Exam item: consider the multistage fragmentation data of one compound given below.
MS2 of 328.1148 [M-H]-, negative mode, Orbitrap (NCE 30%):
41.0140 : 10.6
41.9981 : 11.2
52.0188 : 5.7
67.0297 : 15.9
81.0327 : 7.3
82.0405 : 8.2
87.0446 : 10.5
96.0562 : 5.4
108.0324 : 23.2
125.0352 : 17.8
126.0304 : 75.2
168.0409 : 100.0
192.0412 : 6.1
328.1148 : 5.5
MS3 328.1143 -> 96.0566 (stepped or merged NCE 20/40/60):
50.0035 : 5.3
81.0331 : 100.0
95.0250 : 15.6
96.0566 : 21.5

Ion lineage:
C13H18N3O7- -(C9H12O7)-> C4H6N3-
{"formula": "C13H19N3O7", "class": "Nucleosides, nucleotides, and analogues / Pyrimidine nucleosides", "smiles": "CC(C)C(=O)OCC1OC(n2ccc(NO)nc2=O)C(O)C1O"}
